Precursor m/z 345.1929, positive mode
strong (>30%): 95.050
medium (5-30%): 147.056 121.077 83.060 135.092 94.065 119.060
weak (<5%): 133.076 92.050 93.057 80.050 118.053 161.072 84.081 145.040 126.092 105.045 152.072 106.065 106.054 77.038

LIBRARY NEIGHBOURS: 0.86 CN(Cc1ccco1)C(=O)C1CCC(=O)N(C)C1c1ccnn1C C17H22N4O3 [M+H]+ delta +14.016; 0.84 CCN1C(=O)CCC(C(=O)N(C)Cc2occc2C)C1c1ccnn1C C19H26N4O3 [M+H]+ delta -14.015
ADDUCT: [M+H]+
FORMULA: C18H24N4O3
SMILES: c1cc(C)c(CNC(=O)C2CCC(=O)N(CC)C2c2ccnn2C)o1
NAME: (2S,3S)-1-ethyl-2-(1-methyl-1H-pyrazol-5-yl)-N-[(3-methylfuran-2-yl)methyl]-6-oxopiperidine-3-carboxamide
INSTRUMENT: Bruker timsTOF Pro 2
COLLISION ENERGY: 60 eV
CCS: 182.9
